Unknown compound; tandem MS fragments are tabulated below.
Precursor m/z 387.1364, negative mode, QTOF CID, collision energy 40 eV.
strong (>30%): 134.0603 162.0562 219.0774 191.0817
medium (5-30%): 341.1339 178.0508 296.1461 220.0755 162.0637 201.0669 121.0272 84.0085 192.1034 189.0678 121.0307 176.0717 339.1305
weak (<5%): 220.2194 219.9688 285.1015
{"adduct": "[M+HCOO]-", "neutral_losses": "CH2O2 (formic acid from the adduct) to 341.1339", "formula": "C19H19FN2O3", "smiles": "CNC(=O)c1cccc(C(=O)N2CC(O)CC2c2ccc(F)cc2)c1"}
